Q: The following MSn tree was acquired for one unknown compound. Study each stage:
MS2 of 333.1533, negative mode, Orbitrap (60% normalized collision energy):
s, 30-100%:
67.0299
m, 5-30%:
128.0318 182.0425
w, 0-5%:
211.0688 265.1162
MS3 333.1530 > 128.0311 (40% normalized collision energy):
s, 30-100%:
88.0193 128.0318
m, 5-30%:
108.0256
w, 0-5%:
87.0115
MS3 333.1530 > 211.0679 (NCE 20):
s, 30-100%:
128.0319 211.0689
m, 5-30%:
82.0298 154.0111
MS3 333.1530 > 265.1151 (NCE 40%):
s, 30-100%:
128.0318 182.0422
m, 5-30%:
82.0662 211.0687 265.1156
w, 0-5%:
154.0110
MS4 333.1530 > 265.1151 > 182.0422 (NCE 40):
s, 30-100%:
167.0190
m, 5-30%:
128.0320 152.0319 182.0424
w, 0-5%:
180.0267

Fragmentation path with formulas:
C17H19F2N4O- -(C11H15N3O)-> C6H4F2N-
Which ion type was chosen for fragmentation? [M-H]-. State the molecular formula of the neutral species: C17H20F2N4O. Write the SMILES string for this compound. CC(C(=O)Nc1ccc(F)c(F)c1)N1CCCC(n2cccn2)C1.
